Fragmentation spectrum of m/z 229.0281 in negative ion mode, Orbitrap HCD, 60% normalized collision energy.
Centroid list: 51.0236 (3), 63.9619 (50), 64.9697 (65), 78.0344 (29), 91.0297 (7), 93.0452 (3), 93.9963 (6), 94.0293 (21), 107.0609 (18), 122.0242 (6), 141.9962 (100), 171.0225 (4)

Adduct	[M-H]-
Formula	C8H10N2O4S
Name	2-(N-methylpyridine-3-sulfonamido)acetic acid
Smiles	O=C(O)CN(C)S(=O)(=O)c1cccnc1
